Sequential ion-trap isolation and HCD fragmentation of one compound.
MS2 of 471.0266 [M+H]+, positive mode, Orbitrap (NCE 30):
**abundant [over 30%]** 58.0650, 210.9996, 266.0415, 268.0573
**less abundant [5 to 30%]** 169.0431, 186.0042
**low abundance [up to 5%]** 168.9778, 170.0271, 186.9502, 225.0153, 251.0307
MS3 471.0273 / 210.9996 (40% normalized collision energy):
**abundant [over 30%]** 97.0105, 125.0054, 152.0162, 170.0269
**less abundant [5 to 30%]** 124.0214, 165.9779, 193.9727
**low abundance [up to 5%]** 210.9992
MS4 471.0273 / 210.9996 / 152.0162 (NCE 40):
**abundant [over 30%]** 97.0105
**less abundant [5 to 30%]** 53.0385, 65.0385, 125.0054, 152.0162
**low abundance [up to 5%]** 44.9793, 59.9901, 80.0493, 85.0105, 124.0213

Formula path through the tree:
C16H20BrN6O2S2+, minus C8H13BrN4O gives C8H7N2OS2+, minus CHNS gives C7H6NOS+
Formula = C16H19BrN6O2S2
Smiles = CCN1CCc2c(sc(NC(=S)NC(=O)c3c(Br)cnn3C)c2C(N)=O)C1
